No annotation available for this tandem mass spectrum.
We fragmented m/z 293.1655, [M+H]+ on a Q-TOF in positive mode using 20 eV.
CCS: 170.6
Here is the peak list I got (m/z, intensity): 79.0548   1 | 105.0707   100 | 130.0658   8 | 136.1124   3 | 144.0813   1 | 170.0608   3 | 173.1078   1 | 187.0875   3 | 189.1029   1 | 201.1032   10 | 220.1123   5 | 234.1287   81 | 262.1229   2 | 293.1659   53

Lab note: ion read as [M+H]+, so M = 293.1655 - 1.0073 = 292.1582 Da.
Of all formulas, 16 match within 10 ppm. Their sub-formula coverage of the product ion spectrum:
C16H21FN2O2 -1.7 ppm, 58%
C19H20N2O +2.3 ppm, 100%
C9H18F2N8O +3.6 ppm, 96%
C12H17FN8 +7.5 ppm, 92%
C16H24N2OS -9.3 ppm, 58%
The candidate C19H20N2O wins on explained fragment intensity; error +2.3 ppm, RDBE 11.
Here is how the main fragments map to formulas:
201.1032 C12H13N2O+, loss of C7H8
187.0875 C11H11N2O+, loss of C8H10
170.0608 C11H8NO+, loss of C8H13N
130.0658 C9H8N+, loss of C10H13NO; indolylmethyl (quinolinium)
105.0707 C8H9+, loss of C11H12N2O
Hence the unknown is Cc1ccccc1CN(C)C(=O)Cc1c[nH]c2ccccc12, corresponding to C19H20N2O.
